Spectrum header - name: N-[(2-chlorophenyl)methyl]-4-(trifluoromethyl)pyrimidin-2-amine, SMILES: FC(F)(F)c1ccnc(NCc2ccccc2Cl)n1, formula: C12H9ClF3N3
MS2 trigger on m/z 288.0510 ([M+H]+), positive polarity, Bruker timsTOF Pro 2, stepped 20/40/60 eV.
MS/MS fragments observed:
{pk 89.0388 15 "C7H5+" / pk 90.0464 6 / pk 99.0000 7 / pk 125.0158 100 "C7H6Cl+" / pk 176.0437 24 "C6H5F3N3+" / pk 288.0514 31 "C12H10ClF3N3+"}
CCS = 156.5
